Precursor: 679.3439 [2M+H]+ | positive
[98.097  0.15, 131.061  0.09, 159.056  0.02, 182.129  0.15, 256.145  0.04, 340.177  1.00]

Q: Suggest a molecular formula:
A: C18H21N5O2
Q: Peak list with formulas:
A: 340.177 C18H22N5O2+, 256.145 C15H18N3O+, 182.129 C9H16N3O+, 131.061 C8H7N2+, 98.097 C6H12N+
Q: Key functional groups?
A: amide, pyridine
Q: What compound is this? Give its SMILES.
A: Cc1nc(C2CCCCCN2C(=O)Cc2c[nH]c3ncccc23)no1
Q: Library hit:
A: 1-[2-(5-methyl-1,2,4-oxadiazol-3-yl)azepan-1-yl]-2-{1H-pyrrolo[2,3-b]pyridin-3-yl}ethan-1-one
Q: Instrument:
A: Bruker timsTOF Pro 2
Q: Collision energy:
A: 20/40/60 eV combined
Q: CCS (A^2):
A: 255.6
